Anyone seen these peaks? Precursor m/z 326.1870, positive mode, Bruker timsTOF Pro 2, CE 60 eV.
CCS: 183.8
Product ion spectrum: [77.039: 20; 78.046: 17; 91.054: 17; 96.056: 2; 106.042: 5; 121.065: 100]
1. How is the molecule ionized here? [M+H-H2O]+
2. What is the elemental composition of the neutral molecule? C19H25N3O3
3. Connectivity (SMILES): Cc1noc(C)c1C(C)NC(=O)N1CCOC(Cc2ccccc2)C1
4. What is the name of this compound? 2-benzyl-N-[1-(3,5-dimethyl-1,2-oxazol-4-yl)ethyl]morpholine-4-carboxamide
